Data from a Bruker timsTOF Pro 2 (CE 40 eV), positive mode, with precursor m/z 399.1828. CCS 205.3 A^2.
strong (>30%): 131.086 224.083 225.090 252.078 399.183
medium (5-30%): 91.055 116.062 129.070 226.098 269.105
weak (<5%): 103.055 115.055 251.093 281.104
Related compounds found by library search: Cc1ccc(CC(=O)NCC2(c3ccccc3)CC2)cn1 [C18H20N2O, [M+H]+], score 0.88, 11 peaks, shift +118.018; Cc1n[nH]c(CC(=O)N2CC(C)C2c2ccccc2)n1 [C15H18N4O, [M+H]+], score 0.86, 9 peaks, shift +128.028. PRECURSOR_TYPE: [M+H]+. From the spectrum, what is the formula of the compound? C24H22N4O2. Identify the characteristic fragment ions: 91.055 = benzyl/tropylium. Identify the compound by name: 3-{1-methyl-2-oxo-1H,2H,3H-imidazo[4,5-b]pyridin-6-yl}-N-[(2-phenylcyclopropyl)methyl]benzamide. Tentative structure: Cn1c(=O)[nH]c2ncc(-c3cccc(C(=O)NCC4CC4c4ccccc4)c3)cc21.
